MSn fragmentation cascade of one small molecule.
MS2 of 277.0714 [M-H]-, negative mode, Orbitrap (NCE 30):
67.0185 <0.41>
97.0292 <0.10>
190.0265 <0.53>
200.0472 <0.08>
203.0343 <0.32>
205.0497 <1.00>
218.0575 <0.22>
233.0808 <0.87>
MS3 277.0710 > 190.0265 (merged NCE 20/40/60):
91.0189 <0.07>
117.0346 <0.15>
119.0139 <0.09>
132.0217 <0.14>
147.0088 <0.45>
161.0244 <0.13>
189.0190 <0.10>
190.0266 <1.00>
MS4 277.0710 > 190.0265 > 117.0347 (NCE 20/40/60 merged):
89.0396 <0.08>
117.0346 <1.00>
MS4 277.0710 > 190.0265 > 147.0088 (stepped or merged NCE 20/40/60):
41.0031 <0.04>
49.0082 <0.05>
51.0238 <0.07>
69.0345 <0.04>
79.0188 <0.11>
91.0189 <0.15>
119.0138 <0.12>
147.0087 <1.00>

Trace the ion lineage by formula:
C14H13O6- -(C4H7O2)-> C10H6O4- -(C2H3O)-> C8H3O3-
So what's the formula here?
C14H14O6
Class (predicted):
Benzopyrans / 1-benzopyrans
Deduced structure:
COc1cc(OC)c2c(=O)cc(CCC(=O)O)oc2c1
